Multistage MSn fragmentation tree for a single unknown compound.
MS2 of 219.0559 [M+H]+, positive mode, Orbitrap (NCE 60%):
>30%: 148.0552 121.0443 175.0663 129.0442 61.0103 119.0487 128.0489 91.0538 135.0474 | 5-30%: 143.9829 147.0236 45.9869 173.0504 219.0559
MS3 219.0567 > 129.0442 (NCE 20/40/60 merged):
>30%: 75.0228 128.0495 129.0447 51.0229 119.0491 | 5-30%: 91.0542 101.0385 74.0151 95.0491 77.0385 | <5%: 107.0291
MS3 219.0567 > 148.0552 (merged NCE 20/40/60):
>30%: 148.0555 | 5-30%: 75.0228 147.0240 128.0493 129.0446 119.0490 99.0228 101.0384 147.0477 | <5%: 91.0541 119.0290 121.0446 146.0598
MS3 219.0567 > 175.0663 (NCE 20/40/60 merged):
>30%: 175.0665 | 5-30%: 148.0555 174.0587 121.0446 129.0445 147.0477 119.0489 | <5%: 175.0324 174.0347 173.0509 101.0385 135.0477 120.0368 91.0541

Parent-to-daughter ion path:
C11H8FN2O2+ -(CO2)-> C10H8FN2+
1. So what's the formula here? C11H7FN2O2
2. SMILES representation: O=C(O)c1ccc(-c2cncnc2)cc1F
